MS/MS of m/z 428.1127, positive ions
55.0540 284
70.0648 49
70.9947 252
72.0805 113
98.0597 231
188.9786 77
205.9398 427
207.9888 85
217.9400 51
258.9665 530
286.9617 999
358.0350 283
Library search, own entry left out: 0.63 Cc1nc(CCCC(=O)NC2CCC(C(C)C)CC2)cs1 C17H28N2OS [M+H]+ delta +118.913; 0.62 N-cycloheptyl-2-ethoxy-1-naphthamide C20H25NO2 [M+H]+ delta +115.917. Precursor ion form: [M+H]+. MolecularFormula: C18H25N3O3S3. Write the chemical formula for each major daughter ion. 358.0350 C13H16N3O3S3+; 258.9665 C8H7N2O2S3+; 55.0540 C4H7+. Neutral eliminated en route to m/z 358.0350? C5H10. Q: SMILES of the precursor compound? c1(C(=O)N2CCCC2)sc(-c2csc(S(=O)(=O)NC(C)(C)CC)c2)nc1C. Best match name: 4-[4-METHYL-5-(PYRROLIDINE-1-CARBONYL)-1,3-THIAZOL-2-YL]-N-(2-METHYLBUTAN-2-YL)THIOPHENE-2-SULFONAMIDE. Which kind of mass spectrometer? Orbitrap ID-X. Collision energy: NCE 60.
